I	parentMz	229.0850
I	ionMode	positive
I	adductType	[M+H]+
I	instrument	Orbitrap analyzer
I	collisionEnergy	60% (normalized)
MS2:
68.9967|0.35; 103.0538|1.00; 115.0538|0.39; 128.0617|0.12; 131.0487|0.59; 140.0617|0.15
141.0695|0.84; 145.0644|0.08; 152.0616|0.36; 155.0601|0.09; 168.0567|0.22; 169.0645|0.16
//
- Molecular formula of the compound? C14H12O3
- Predicted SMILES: c1(C=Cc2cc(OC)cc(=O)o2)ccccc1
- Name: Desmethoxyyangonin
- Most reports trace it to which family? Piperaceae
